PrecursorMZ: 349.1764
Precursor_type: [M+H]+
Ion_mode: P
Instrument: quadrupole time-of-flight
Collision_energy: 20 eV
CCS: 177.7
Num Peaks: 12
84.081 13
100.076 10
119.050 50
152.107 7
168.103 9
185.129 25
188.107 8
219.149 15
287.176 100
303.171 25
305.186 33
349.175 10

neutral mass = 348.1685
precursor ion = C18H25N2O5+
neutral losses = CO2 (carbon dioxide) to 305.186; CH2O2 (formic acid (or H2O + CO)) to 303.171
formula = C18H24N2O5
rdbe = 8
smiles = COC(C)(C(=O)O)C(=O)N1CCC(NC(=O)c2cccc(C)c2)CC1
